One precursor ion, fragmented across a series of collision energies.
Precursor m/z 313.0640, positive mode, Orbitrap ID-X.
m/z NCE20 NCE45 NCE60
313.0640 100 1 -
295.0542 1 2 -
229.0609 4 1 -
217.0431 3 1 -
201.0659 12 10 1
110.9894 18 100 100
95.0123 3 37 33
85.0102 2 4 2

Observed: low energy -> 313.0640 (C16H13N2O3S+) base peak; high energy -> 110.9894 (C5H3OS+) base peak.
Adduct	[M+H]+
Formula	C16H12N2O3S
Smiles	O=C(Nc1ccc(NC(=O)c2cccs2)cc1)c1ccco1
Name	N-{4-[(2-thienylcarbonyl)amino]phenyl}-2-furamide
